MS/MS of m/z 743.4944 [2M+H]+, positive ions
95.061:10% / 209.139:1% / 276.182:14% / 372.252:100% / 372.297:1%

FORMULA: C19H29N7O
SMILES: c1nn(C)cc1CN(C(=O)c1nc(C)c(C)c(N2CCC(N)C2)n1)C(C)C
INSTRUMENT: Bruker timsTOF Pro 2
COLLISION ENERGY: 20/40/60 eV combined
CCS: 268.6
